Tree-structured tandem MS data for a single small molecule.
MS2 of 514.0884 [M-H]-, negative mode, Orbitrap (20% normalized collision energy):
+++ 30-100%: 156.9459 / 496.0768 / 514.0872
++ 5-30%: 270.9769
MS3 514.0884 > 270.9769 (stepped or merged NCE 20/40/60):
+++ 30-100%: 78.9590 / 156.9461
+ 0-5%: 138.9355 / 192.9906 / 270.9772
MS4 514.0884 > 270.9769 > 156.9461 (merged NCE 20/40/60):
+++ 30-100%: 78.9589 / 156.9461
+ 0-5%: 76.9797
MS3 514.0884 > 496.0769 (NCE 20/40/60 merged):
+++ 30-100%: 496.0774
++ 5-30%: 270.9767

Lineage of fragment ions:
C18H22N5O9P2- -(H2O)-> C18H20N5O8P2-
Candidate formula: C18H23N5O9P2
Based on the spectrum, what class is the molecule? Nucleosides, nucleotides, and analogues > Purine nucleotides > Purine ribonucleotides
Suggested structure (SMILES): O=P(O)(O)CP(=O)(O)OCC1OC(n2cnc3c(NCc4ccccc4)ncnc32)C(O)C1O
